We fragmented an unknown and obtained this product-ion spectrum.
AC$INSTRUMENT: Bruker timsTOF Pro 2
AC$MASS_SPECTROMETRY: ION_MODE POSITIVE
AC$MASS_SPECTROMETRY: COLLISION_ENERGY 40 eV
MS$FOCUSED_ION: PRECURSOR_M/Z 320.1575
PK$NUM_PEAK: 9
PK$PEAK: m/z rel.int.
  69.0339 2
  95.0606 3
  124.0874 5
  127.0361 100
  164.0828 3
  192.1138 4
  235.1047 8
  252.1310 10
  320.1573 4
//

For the [M+H]+ case the neutral comes to 320.1575 - 1.0073 = 319.1502 Da.
29 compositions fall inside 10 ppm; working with C17H19F2N3O (+1.9 ppm; RDBE 9).
Fragment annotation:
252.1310 C13H16F2N3+, loss of C4H4O
192.1138 C10H14N3O+, loss of C7H6F2
127.0361 C7H5F2+, loss of C10H15N3O
124.0874 C6H10N3+, loss of C11H10F2O
Substructure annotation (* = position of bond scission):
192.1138 *N1CCCC(c2noc(C3CC3)n2)C1
127.0361 *Cc1cccc(F)c1F
Solution: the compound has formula C17H19F2N3O and SMILES Fc1cccc(CN2CCCC(c3noc(C4CC4)n3)C2)c1F.
